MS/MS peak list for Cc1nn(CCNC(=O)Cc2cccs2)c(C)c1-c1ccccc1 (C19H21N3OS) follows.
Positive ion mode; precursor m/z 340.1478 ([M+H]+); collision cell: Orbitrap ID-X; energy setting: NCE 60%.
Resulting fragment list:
strong (>30%): 97.010 168.048
medium (5-30%): 44.049 173.107
weak (<5%): 199.123
